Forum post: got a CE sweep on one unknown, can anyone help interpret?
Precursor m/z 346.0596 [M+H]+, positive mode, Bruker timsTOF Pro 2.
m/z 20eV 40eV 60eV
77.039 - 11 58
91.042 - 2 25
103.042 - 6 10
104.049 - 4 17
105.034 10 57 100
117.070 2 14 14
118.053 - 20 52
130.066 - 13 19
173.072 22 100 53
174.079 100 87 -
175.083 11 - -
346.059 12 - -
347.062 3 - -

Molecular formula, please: C16H12ClN3O4. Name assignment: 2-[1-(2-chloro-4-nitrophenoxy)ethyl]-5-phenyl-1,3,4-oxadiazole. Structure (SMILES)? CC(Oc1ccc([N+](=O)[O-])cc1Cl)c1nnc(-c2ccccc2)o1.
